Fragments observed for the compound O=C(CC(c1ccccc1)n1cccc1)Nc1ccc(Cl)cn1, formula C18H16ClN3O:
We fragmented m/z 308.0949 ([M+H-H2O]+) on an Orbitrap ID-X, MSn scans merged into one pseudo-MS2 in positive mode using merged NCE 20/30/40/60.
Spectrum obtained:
308.095 35 C18H15ClN3+
241.053 37 C14H10ClN2+
205.076 4 C14H9N2+
180.081 100 C13H10N+
169.065 3
155.060 4
154.065 3 C11H8N+
153.070 5 C12H9+
152.062 35 C12H8+
151.054 3 C12H7+
145.065 2
127.054 3
111.995 8 C5H3ClN+
78.034 5 C5H4N+
76.018 6 C5H2N+
